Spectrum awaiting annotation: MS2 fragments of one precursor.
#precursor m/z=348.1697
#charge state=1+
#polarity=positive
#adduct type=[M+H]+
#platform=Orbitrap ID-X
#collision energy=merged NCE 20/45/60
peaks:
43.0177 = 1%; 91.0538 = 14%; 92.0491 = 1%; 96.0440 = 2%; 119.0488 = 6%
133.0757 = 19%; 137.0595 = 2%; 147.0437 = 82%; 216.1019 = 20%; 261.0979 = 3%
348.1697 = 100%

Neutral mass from [M+H]+: 348.1697 - 1.0073 = 347.1624 Da.
Formula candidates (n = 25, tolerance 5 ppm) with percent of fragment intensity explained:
C11H19F2N9O2 -1.6 ppm, 98%
C21H21N3O2 -2.7 ppm, 98%
C12H23FN7O2P -3.1 ppm, 98%
C13H23ClFN7O -3.6 ppm, 98%
C14H21N9S -4.7 ppm, 92%
Result: C21H21N3O2 (-2.7 ppm, RDBE 13). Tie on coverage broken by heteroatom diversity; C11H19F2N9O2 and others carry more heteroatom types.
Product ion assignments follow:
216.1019 C13H14NO2+, loss of C8H8N2
147.0437 C9H7O2+, loss of C12H15N3
133.0757 C8H9N2+, loss of C13H13NO2
119.0488 C8H7O+, loss of C13H15N3O
91.0538 C7H7+, loss of C14H15N3O2
Verdict: CC(=O)c1ccc(C(=O)N2CCC(n3c(C)nc4ccccc43)C2)cc1 (formula C21H21N3O2).
